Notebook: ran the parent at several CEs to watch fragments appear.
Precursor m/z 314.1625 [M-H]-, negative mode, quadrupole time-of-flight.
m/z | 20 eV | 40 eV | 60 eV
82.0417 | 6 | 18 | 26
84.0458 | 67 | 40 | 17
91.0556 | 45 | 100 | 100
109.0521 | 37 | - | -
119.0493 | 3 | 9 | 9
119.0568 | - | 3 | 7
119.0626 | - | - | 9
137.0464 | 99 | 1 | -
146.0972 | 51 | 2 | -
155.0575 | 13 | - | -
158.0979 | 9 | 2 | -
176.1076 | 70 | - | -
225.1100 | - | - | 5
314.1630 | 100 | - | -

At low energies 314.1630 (C16H20N5O2-) dominates the spectrum; 91.0556 (C7H7-) does so at high energies.
Question: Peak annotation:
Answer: 176.1076 C11H14NO-, 146.0972 C10H12N-, 137.0464 C5H5N4O-, 109.0521 C4H5N4-, 91.0556 C7H7-, 84.0458 C4H6NO-, 82.0417 C3H4N3-
Question: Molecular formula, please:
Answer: C16H21N5O2
Question: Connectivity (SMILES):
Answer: Cn1ncnc1CNC(=O)N1CCOC(Cc2ccccc2)C1
